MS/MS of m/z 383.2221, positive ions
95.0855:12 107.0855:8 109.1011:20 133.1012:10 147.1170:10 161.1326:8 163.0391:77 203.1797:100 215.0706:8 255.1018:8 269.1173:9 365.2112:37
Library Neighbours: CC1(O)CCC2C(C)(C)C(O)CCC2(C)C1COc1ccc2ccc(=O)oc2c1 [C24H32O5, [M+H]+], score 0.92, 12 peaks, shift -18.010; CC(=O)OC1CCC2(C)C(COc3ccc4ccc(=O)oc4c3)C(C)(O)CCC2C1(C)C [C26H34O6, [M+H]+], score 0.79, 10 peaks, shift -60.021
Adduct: [M+H]+
Formula: C24H30O4
Fragments: 365.2112 C24H29O3+, 203.1797 C15H23+, 163.0391 C9H7O3+, 109.1011 C8H13+, 95.0855 C7H11+
Rdbe: 10
Class: Coumarins and derivatives
Np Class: Shikimates and Phenylpropanoids; Coumarins; Simple coumarins
Name: Gummosin
Smiles: C=C1CCC2C(C)(C)C(O)CCC2(C)C1COc1ccc2ccc(=O)oc2c1
Reported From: Ferula assa-foetida, Ferula kokanica, Ferula sinaica, Ferula persica, among others
Instrument: Orbitrap ID-X
Collision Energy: NCE 15%
